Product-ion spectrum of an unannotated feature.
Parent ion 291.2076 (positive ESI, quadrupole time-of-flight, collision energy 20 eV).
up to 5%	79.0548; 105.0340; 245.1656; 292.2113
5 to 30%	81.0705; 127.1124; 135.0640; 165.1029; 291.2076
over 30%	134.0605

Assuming [M+H]+, what neutral mass results? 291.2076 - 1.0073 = 290.2003 Da.
Formula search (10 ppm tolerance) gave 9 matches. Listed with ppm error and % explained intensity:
C15H31O3P -2.6 ppm, 10%
C17H26N2O2 +3.1 ppm, 92%
C12H27ClN6 +6.0 ppm, 14%
C10H23FN8O +8.4 ppm, 14%
The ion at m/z 127.1124 discriminates the candidates: C17H26N2O2 gives C8H15O+, while C12H27ClN6 offers no subformula.
We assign C17H26N2O2, which fits the MS/MS peaks best (+3.1 ppm; RDBE = 6).
The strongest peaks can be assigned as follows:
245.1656 C15H21N2O+, loss of ethanol (C2H6O)
165.1029 C9H13N2O+, loss of C8H14O
134.0605 C8H8NO+, loss of C9H19NO
127.1124 C8H15O+, loss of C9H12N2O
81.0705 C6H9+, loss of C11H18N2O2
Portions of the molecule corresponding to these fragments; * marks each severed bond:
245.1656 *C1CC(N(C)C(=O)c2ccc(CN)cc2)C1(C)C
165.1029 *N(C)C(=O)c1ccc(CN)cc1
134.0605 *C(=O)c1ccc(CN)cc1
127.1124 *C1CC(OCC)C1(C)C
We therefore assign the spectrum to CCOC1CC(N(C)C(=O)c2ccc(CN)cc2)C1(C)C, a compound of formula C17H26N2O2.
